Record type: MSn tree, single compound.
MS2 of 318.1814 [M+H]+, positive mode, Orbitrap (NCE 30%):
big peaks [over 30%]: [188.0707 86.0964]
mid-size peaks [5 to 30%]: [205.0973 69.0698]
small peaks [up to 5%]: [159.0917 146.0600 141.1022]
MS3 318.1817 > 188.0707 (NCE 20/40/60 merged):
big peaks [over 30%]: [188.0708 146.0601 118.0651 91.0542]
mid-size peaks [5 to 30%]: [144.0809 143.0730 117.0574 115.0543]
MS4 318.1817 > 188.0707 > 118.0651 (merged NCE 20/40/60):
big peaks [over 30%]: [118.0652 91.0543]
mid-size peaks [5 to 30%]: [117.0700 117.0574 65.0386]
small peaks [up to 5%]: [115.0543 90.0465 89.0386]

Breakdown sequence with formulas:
C17H24N3O3+ -(C6H14N2O)-> C11H10NO2+ -(C3H2O2)-> C8H8N+
Question: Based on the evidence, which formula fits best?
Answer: C17H23N3O3
Question: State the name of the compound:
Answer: isoleucyltryptophan
Question: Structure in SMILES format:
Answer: CCC(C)C(N)C(=O)NC(Cc1c[nH]c2ccccc12)C(=O)O
